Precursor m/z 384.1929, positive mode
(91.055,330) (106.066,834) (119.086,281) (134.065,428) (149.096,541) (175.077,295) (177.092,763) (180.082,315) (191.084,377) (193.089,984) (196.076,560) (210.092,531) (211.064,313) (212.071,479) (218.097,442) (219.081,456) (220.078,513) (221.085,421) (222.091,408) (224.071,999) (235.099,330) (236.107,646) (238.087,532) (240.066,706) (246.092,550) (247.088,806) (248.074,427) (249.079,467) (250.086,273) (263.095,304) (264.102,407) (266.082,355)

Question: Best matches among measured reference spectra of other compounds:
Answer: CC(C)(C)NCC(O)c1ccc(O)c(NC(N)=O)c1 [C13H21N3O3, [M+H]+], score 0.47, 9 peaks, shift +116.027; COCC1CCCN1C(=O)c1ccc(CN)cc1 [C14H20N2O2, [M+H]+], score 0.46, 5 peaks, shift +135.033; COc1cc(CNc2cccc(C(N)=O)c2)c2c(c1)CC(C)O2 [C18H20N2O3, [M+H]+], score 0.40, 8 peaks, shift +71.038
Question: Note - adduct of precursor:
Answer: [M+H]+
Question: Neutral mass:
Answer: 383.1845
Question: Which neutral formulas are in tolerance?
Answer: C15H31Cl2N5O2 (+0.4 ppm), C21H25N3O4 (+2.9 ppm), C16H26ClN7O2 (+5.1 ppm); 66 CHNOPSFCl formulas within 10 ppm
Question: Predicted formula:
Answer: C21H25N3O4
Question: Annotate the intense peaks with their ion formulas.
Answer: 224.071 C14H10NO2+; 193.089 C14H11N+; 106.066 C7H8N+
Question: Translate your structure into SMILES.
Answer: COc1cc(CNc2cccc(C(=O)N(C)CC(N)=O)c2)c2c(c1)CC(C)O2
Question: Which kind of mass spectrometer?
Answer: Bruker timsTOF Pro 2
Question: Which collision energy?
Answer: 60 eV
Question: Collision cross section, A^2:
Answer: 193.1
